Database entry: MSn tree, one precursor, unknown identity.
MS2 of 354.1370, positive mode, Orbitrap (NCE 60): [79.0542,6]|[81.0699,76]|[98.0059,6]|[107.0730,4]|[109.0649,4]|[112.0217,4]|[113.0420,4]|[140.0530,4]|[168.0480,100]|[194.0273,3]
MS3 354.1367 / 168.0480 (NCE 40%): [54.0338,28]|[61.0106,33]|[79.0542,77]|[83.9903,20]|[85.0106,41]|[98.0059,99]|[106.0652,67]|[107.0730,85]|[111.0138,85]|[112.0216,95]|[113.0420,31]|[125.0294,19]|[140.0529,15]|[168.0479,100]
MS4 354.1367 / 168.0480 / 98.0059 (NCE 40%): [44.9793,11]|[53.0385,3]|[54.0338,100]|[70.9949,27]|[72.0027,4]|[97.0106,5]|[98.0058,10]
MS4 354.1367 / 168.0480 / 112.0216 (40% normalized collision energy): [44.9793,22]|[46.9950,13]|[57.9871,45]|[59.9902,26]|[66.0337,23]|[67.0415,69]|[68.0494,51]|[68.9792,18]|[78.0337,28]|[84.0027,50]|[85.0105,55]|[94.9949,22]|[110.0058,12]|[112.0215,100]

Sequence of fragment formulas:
C17H24NO5S+, minus C9H14O4 gives C8H10NOS+, minus C3H4O gives C5H6NS+
Question: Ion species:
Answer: [M+H]+
Question: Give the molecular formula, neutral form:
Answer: C17H23NO5S
Question: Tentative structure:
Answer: CCCc1cc(C(=O)OC)c(NC(=O)C2CCCCC2C(=O)O)s1
Question: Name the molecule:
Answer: 2-({[3-(methoxycarbonyl)-5-propylthien-2-yl]amino}carbonyl)cyclohexanecarboxylic acid
